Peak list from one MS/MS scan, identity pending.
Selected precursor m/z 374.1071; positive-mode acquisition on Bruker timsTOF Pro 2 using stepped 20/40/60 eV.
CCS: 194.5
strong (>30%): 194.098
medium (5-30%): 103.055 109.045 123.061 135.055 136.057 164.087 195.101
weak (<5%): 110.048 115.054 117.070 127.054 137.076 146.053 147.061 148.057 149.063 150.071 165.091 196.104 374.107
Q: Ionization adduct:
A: [M+H]+
Q: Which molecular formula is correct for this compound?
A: C19H17ClFN3O2
Q: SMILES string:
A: Fc1cccc(C2CN(Cc3nc(-c4cccc(Cl)c4)no3)CCO2)c1
